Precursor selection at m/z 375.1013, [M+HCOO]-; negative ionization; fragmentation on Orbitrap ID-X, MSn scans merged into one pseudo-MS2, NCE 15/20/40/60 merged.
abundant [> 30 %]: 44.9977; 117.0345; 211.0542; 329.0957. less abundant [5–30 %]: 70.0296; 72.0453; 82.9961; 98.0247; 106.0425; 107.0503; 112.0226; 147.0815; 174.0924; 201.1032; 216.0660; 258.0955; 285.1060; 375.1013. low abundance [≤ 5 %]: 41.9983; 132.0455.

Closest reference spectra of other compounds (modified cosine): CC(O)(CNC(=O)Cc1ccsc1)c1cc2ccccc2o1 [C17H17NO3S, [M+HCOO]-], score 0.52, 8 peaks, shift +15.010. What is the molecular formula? C17H18N2O3S. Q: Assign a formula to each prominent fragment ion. 329.0957 C17H17N2O3S-, 285.1060 C16H17N2OS-, 211.0542 C9H11N2O2S-, 117.0345 C8H5O-, 98.0247 C4H4NO2-. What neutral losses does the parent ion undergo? CH2O2 (formic acid from the adduct) to 329.0957. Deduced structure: CC(O)(CNC(=O)NCc1cccs1)c1cc2ccccc2o1.
